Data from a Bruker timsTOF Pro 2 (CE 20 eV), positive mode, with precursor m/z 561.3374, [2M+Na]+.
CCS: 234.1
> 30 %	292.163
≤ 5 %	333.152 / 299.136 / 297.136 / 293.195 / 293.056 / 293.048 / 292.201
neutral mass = 269.1739
formula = C13H23N3O3
fragments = 292.163 C13H23N3NaO3+
rdbe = 4
